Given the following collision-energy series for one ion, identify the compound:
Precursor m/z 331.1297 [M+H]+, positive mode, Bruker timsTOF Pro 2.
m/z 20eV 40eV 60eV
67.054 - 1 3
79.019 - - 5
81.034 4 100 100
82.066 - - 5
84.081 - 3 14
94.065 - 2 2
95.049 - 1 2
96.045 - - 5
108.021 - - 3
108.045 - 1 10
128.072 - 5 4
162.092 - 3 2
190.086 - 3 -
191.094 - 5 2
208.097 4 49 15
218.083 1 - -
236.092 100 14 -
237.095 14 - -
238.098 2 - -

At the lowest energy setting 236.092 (C12H14NO4+) is the base peak; at the highest, 81.034 (C5H5O+) is.
{"fragments": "236.092 C12H14NO4+, 208.097 C11H14NO3+, 108.045 C6H6NO+, 84.081 C5H10N+, 81.034 C5H5O+", "formula": "C17H18N2O5", "smiles": "O=C(O)C1CCCN(C(=O)c2ccc(Cn3ccccc3=O)o2)C1", "name": "1-{5-[(2-oxo-1,2-dihydropyridin-1-yl)methyl]furan-2-carbonyl}piperidine-3-carboxylic acid"}
